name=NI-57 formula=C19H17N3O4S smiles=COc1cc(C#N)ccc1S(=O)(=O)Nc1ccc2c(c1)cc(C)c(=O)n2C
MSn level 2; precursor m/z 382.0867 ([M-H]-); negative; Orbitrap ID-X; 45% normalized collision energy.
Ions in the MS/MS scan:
strong (>30%): 276.0894 302.0923 303.1001
medium (5-30%): 133.0165 186.0793 187.0871 [C11H11N2O-] 271.0741 286.0975 288.0765 382.0856 [C19H16N3O4S-]
weak (<5%): 102.0345 [C7H4N-] 132.0451 [C8H6NO-] 172.0633 261.0658 287.0691 291.1126 366.0544 [C18H12N3O4S-]
